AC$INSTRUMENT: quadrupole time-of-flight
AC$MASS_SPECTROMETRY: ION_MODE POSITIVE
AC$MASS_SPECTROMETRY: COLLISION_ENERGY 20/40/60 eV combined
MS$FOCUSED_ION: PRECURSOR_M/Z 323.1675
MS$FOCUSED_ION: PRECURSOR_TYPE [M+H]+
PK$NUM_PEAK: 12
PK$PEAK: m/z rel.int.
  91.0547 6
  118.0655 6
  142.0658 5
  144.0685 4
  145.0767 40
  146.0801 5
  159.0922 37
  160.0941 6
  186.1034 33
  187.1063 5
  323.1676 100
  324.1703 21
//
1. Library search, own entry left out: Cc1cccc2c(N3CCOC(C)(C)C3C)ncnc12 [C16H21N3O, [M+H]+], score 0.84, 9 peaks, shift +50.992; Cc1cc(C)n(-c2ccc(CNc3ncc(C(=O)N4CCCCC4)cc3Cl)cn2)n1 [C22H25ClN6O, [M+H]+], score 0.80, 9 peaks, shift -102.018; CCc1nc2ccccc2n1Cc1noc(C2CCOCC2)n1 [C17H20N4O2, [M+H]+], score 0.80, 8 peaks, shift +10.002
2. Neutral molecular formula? C19H19FN4
3. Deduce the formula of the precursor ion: C19H20FN4+
4. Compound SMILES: Cc1ccc2ncnc(N3CCN(c4ccc(F)cc4)CC3)c2c1
